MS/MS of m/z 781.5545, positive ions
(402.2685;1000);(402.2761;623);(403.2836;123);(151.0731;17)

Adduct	[2M+Na]+
Formula	C21H37N3O3
Smiles	CC(C)N(C)C(=O)C1CCN(C(=O)CN2CCC3(CCOCC3)CC2)CC1
Instrument	Bruker timsTOF Pro 2
Collision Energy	40 eV
Ccs	288.0
